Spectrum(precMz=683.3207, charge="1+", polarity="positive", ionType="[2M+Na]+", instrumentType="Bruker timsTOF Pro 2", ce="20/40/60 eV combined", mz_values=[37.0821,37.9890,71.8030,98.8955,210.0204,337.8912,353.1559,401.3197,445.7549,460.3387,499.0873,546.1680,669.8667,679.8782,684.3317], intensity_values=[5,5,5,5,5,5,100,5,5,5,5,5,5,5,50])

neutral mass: 330.1667
formula: C15H21F3N4O
